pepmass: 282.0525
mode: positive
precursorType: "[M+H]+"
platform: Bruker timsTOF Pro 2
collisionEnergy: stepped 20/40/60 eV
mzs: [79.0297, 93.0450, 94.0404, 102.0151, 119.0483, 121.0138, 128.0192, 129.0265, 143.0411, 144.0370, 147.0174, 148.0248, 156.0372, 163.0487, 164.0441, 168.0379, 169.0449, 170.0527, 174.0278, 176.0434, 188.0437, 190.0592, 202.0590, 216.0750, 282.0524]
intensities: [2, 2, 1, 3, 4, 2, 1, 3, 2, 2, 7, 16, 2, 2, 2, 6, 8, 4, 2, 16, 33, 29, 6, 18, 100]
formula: C9H10F3N3O2S
groups: aniline nitrogen; pyrimidine; trifluoromethyl
smiles: c1cc(C(F)(F)F)nc(N2CCS(=O)(=O)CC2)n1
